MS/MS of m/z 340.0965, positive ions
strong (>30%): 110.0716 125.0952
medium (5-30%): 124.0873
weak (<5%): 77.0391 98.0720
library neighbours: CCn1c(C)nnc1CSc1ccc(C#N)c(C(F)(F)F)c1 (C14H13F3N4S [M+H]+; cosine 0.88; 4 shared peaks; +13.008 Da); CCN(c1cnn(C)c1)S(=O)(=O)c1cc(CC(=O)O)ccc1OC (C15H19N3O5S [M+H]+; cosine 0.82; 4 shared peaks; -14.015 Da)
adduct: [M+H]+
formula: C14H17N3O5S
smiles: CCc1cc(NS(=O)(=O)c2cc(C)cc(C(=O)O)c2O)nn1C
name: 3-[(5-ethyl-1-methyl-1H-pyrazol-3-yl)sulfamoyl]-2-hydroxy-5-methylbenzoic acid
instrument: Bruker timsTOF Pro 2
collision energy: 60 eV
ccs: 177.9
